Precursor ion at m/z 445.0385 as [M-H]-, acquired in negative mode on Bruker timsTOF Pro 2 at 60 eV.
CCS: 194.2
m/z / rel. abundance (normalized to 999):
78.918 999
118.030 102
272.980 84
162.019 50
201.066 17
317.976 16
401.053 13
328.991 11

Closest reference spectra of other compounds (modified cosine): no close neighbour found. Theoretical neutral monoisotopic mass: 446.0477. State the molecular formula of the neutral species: C20H19BrN2O5. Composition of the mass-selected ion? C20H18BrN2O5-. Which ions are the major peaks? 118.030 C7H4NO-, 78.918 Br-. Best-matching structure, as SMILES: c1c(Br)cccc1C(=O)Nc1cccc(C(=O)N2CCOC(CC(=O)O)C2)c1. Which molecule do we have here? 2-{4-[3-(3-bromobenzamido)benzoyl]morpholin-2-yl}acetic acid.
